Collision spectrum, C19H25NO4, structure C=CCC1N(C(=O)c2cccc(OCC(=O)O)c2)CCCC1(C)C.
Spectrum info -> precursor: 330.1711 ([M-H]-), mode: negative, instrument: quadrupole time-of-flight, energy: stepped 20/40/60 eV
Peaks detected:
over 30%: 272.166 / 330.170 / 230.119
5 to 30%: 216.103 / 148.040
up to 5%: 286.181 / 92.027
